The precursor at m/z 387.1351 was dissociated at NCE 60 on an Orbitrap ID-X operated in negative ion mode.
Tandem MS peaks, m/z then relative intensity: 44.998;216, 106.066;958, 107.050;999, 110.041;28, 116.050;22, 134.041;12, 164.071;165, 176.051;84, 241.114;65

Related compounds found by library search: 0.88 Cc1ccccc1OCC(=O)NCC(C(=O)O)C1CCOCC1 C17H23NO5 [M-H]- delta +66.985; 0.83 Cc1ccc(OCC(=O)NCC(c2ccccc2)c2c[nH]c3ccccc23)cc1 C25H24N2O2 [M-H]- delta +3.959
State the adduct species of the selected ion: [M+HCOO]-
Possible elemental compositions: C11H23FN4O5S (-1.2 ppm), C7H19F5N8S (-1.3 ppm), C14H28ClO5P (+1.8 ppm), C12H27N2O5PS (-2.7 ppm), C19H19FN2O3 (-3.1 ppm); 33 CHNOPSFCl formulas within 5 ppm
Q: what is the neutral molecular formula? C19H19FN2O3
Give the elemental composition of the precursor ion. C20H20FN2O5-
Can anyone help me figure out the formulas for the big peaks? 241.114 C15H14FN2-, 164.071 C9H10NO2-, 107.050 C7H7O-, 106.066 C7H8N-
Canonical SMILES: Cc1ccccc1OCC(=O)NC1CC(=O)N(c2ccc(F)cc2)C1
